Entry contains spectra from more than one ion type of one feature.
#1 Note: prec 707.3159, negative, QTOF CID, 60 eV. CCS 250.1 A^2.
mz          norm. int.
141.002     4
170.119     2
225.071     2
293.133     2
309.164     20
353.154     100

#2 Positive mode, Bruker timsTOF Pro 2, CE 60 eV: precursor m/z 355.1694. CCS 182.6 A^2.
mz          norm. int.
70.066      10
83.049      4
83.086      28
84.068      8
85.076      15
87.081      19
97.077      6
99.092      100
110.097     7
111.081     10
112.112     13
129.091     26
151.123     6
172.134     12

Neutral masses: 354.1616 from 707.3159 as [2M-H]-; 354.1621 from 355.1694 as [M+H]+.
Question: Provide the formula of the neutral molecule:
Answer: C17H26N2O4S
Question: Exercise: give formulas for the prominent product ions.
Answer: from the [M+H]+ precursor, 129.091 C7H13O2+; 99.092 C5H11N2+; 87.081 C5H11O+; 85.076 C4H9N2+; 83.086 C6H11+
Question: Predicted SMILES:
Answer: CC(C)(CCN1CCN(S(=O)(=O)c2ccccc2)CC1)CC(=O)O
